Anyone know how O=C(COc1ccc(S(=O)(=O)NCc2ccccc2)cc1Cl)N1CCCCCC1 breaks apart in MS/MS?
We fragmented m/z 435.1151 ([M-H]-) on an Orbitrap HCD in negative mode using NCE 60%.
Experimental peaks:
**large (30-100%)** 64.9697 [HO2S-]
**medium (5-30%)** 63.9618 [O2S-] / 125.9871 / 126.9949 / 141.9818 / 168.0116 [C7H6NO2S-] / 230.0365
**small (0-5%)** 189.9483 / 231.0445
